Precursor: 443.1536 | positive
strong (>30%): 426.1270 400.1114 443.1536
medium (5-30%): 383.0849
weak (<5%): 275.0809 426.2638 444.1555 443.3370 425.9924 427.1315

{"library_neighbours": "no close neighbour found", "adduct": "[M+H]+", "formula": "C25H22N4O2S", "precursor_ion": "C25H23N4O2S+", "fragments": "426.1270 C25H20N3O2S+; 400.1114 C23H18N3O2S+; 383.0849 C23H15N2O2S+", "rdbe": "17", "smiles": "CN1CCc2c(sc(NC(=O)c3cc(-c4ccccc4)nc4ccccc34)c2C(N)=O)C1", "instrument": "Orbitrap ID-X", "collision_energy": "NCE 20"}
